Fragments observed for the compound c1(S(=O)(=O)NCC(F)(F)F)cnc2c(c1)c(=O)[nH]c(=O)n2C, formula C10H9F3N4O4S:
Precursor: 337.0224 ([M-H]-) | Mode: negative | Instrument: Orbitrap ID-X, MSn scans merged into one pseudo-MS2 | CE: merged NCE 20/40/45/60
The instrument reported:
(337.022,100) [C10H8F3N4O4S-] (194.057,45) (294.016,44) (68.995,38) [CF3-] (41.998,27) [CNO-]
(176.046,24) [C8H6N3O2-] (133.041,20) (93.046,19) (121.041,17) (65.998,11)
(197.002,9) (151.051,6) (64.970,5) [HO2S-] (150.031,3) (240.008,2) [C8H6N3O4S-]
(175.038,2)
